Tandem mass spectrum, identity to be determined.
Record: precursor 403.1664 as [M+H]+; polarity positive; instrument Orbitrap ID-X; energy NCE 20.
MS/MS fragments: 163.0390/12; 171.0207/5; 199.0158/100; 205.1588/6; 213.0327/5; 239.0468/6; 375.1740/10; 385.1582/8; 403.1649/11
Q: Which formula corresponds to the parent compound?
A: C23H27ClO4
Q: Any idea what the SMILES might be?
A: CC(C=CC1(C)C(C)C=CC(=O)C1C)=CCc1c(O)c(Cl)c(C)c(C=O)c1O
Q: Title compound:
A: Ilicicolin E
